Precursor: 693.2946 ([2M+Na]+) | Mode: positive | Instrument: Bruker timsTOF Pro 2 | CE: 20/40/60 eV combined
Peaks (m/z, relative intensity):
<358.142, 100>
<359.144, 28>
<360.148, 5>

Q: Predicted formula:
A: C21H21NO3
Q: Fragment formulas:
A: 358.142 C21H21NNaO3+
Q: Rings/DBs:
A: 12
